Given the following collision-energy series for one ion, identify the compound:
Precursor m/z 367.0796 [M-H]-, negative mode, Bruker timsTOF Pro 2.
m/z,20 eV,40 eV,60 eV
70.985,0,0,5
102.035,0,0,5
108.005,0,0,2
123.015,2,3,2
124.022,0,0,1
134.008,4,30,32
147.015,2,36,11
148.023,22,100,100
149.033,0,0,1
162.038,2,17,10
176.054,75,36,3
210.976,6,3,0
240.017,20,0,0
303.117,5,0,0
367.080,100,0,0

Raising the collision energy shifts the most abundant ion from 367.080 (C16H19N2O4S2-) to 148.023 (C8H6NS-).
1. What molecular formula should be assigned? C16H20N2O4S2
2. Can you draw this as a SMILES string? CC(C(=O)NCC1CCCO1)S(=O)(=O)Cc1nc2ccccc2s1
